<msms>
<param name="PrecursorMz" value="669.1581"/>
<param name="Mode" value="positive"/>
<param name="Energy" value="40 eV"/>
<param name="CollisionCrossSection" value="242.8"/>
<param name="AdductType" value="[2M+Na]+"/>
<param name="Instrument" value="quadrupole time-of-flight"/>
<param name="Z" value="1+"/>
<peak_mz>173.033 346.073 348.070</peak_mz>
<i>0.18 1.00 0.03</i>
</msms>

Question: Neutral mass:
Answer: 323.0837
Question: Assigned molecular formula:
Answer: C15H15ClFN3O2
Question: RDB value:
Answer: 9
